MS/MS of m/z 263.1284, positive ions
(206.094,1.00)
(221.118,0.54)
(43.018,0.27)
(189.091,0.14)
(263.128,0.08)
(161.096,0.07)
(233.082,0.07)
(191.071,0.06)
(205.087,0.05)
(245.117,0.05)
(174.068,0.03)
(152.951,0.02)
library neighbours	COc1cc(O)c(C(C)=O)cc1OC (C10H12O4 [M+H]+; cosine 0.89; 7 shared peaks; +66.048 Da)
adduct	[M+H]+
neutral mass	262.1205
formula	C15H18O4
class	Terpene lactones
np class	Terpenoids > Sesquiterpenoids
smiles	C=C1C(=O)OC2CC(C)C3=CC(=O)C(O)C3(C)CC12
name	1-Dehydroperuvinine
reported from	Parthenium tomentosum
instrument	Orbitrap ID-X
collision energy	NCE 30%
